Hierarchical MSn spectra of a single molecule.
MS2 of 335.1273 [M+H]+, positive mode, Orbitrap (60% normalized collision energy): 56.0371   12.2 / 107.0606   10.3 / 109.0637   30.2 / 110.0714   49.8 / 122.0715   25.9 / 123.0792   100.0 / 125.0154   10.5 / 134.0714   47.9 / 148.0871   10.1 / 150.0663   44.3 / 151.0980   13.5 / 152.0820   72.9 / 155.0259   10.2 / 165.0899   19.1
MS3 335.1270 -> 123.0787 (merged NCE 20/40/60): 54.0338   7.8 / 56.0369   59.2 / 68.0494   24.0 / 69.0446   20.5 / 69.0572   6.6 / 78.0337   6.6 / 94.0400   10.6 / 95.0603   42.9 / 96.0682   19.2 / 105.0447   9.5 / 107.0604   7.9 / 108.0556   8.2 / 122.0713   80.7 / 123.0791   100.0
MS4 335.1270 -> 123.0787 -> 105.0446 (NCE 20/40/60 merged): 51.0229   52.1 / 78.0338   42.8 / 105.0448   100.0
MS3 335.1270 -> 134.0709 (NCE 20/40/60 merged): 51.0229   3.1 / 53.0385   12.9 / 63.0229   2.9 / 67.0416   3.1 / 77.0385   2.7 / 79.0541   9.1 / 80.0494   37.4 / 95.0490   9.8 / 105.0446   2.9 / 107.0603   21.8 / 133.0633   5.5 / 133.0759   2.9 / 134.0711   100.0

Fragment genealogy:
C16H20ClN4O2+ -(C10H11ClNO2)-> C6H9N3+ -(H4N)-> C6H5N2+
C16H20ClN4O2+ -(C9H12ClNO2)-> C7H8N3+
Formula: C16H19ClN4O2
Smiles: Cc1cc(Cl)ccc1OCC(=O)Nc1cn[nH]c1C1CCNC1
